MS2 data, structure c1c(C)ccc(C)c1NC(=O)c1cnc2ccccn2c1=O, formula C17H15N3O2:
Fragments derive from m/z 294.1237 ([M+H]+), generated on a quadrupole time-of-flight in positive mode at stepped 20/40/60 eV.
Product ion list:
over 30%:
173.0352 [C9H5N2O2+]
5 to 30%:
78.0346; 105.0451
up to 5%:
276.1137 [C17H14N3O+]
